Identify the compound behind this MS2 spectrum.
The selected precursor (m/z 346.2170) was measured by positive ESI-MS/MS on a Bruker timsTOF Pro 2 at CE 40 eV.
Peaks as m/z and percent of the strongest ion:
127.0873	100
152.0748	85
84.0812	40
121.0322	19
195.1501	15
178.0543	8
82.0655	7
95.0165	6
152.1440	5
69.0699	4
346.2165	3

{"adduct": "[M+H]+", "precursor_ion": "C16H32N3O3S+", "fragments": "152.0748 C5H14NO2S+; 127.0873 C6H11N2O+; 84.0812 C5H10N+", "diagnostic_ions": "84.0812 = tetrahydropyridinium (piperidine type), 69.0699 = prenyl cation", "formula": "C16H31N3O3S", "smiles": "CC(C)=CCN1CCC(NC(=O)N(C)C(C)CS(C)(=O)=O)CC1"}
